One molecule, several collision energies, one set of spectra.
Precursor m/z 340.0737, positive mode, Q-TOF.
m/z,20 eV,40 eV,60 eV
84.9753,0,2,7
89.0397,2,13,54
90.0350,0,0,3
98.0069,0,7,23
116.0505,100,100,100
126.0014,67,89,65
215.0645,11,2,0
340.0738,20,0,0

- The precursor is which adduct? [M+H]+
- Elemental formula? C15H12F3N3OS
- Connectivity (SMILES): C(N(Cc1ccc(C#N)cc1)C(=O)c1csc(C)n1)C(F)(F)F
